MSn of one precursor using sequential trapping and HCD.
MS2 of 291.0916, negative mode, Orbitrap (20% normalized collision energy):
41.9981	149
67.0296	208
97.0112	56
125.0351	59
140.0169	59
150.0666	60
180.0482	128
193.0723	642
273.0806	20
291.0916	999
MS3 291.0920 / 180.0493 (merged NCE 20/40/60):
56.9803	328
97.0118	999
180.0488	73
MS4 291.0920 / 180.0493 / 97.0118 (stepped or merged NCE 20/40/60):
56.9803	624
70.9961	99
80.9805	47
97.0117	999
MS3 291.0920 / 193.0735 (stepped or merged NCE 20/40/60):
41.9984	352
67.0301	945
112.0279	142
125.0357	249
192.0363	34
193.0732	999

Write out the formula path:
C13H15N4O2S-, minus C4H5N3O gives C9H10NOS-, minus C4H5NO gives C5H5S-
C13H15N4O2S-, minus C5H6S gives C8H9N4O2-
PRECURSOR_TYPE: [M-H]-
Top-ranked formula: C13H16N4O2S
Elucidated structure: Cc1csc(C(=O)NC(C)(Cn2cccn2)C(N)=O)c1
